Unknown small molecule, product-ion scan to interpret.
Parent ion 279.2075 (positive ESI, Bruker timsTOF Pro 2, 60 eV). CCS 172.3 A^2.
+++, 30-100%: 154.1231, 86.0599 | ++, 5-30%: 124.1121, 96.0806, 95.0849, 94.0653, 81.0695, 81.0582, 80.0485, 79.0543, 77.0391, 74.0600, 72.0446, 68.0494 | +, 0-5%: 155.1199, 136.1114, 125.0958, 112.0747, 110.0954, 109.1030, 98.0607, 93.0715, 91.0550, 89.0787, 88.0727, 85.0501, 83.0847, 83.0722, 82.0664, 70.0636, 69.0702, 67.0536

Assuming [M+H]+, what neutral mass results? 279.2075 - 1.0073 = 278.2002 Da.
Exam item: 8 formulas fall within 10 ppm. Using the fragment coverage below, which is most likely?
C9H26N8S +0.4 ppm, 69%
C13H27FN2O3 -1.2 ppm, 20%
C16H26N2O2 +2.9 ppm, 97%
C9H23FN8O +8.4 ppm, 76%
C13H30N2O2S -9.3 ppm, 19%
The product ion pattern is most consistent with C16H26N2O2 (mass error +2.9 ppm, RDBE 5).
Major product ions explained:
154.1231 C9H16NO+, loss of C7H11NO
96.0806 C6H10N+, loss of C10H17NO2
86.0599 C4H8NO+, loss of C12H19NO
81.0695 C6H9+, loss of C10H18N2O2
79.0543 C6H7+, loss of C10H20N2O2
77.0391 C6H5+, loss of C10H22N2O2
72.0446 C3H6NO+, loss of C13H21NO
Bond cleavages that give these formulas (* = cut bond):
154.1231 *CN1CCOC2CCCCC21
81.0695 *C1CCCCC1*
79.0543 *C1CCCCC1*
The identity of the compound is CC(C)(C)c1cnc(CN2CCOC3CCCCC32)o1, formula C16H26N2O2.
